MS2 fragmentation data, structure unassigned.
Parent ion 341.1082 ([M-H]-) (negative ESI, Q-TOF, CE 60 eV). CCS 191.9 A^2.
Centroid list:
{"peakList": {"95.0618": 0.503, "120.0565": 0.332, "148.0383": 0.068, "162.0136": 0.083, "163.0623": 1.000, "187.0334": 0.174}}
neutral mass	342.1150
precursor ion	C17H17N4O2S-
fragments	187.0334 C10H7N2S-; 120.0565 C6H6N3-; 95.0618 C5H7N2-
formula	C17H18N4O2S
groups	amide, methoxy, benzene ring, pyrazole, thiazole
smiles	COc1ccc(C)cc1-c1csc(NC(=O)c2cnn(C)c2C)n1
